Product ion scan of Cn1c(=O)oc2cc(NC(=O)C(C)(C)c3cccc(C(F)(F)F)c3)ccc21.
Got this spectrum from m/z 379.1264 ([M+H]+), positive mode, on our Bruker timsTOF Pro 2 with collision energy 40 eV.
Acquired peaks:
above 30% of base peak: 159.042, 187.073 [C10H10F3+] | 5-30%: 121.077, 165.067, 167.067, 205.098 | below 5%: 164.059, 379.127 [C19H18F3N2O3+]
